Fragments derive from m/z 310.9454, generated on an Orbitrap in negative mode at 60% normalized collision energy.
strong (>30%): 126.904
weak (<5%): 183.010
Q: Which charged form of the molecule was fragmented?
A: [M-H]-
Q: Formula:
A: C8H10ClIN2O
Q: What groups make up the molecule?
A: alcohol, pyridine, aryl chloride
Q: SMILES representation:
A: CC(CO)Nc1cc(I)c(Cl)cn1
